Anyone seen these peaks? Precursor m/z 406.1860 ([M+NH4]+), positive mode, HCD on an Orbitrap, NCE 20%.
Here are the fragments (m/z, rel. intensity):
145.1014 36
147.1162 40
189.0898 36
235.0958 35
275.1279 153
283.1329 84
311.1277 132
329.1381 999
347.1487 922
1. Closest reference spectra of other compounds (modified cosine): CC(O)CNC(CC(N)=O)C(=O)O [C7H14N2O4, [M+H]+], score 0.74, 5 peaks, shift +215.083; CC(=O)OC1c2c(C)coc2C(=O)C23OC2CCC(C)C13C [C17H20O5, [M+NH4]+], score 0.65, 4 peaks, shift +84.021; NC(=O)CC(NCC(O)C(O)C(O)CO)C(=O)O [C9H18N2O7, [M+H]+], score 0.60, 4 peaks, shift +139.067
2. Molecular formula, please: C21H24O7
3. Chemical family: Organoheterocyclic compounds / Naphthopyrans
4. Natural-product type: Terpenoids > Diterpenoids
5. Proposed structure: O1C(=O)C2CC(OC(C)=O)C3C4CC(CC3C2(C)CC1c1ccoc1)OC4=O
6. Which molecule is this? 8-epidiosbulbin E acetate
7. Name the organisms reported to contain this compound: Dioscorea bulbifera
